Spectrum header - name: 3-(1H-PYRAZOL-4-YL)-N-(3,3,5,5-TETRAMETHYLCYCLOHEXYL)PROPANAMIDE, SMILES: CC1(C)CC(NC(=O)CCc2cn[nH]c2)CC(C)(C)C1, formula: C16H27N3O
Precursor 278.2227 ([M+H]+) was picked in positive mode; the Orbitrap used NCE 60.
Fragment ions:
41.0385 6
54.0336 3
55.0176 4
55.0540 50
57.0696 8
69.0695 21
81.0444 100
83.0852 25
95.0600 9
106.0648 2
123.0549 17
140.0815 2
